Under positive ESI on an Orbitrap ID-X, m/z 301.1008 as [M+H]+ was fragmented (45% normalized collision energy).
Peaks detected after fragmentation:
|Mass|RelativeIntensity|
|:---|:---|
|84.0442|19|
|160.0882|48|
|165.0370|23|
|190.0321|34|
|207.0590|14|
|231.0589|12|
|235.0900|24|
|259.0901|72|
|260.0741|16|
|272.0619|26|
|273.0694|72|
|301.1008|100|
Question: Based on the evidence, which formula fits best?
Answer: C16H16N2O2S
Question: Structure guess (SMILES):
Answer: c1c(C)n2c(-c3ccc(OCC)cc3)c(C)sc2nc1=O
